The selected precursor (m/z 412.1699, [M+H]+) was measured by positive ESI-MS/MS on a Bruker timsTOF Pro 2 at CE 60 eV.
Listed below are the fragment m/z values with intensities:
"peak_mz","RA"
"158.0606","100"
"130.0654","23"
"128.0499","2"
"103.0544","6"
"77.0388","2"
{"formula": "C22H25N3O3S", "smiles": "Cc1ccc(S(=O)(=O)N2CCCN(C(=O)c3cn(C)c4ccccc34)CC2)cc1"}
